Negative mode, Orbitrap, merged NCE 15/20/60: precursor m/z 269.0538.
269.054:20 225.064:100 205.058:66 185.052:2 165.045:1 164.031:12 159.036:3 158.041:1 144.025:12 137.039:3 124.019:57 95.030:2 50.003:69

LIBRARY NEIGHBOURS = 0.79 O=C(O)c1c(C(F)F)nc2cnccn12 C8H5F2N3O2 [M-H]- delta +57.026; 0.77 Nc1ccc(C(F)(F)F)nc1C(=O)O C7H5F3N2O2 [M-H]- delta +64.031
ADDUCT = [M-H]-
NEUTRAL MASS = 270.0616
FORMULA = C12H9F3N2O2
FRAGMENTS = 225.064 C11H8F3N2-, 205.058 C11H7F2N2-
NEUTRAL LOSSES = CO2 (carbon dioxide) to 225.064
GROUPS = carboxylic acid, benzene ring, pyrazole, aryl fluoride
SMILES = Cc1nn(-c2cccc(F)c2)c(C(F)F)c1C(=O)O
NAME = 5-(difluoromethyl)-1-(3-fluorophenyl)-3-methyl-1H-pyrazole-4-carboxylic acid
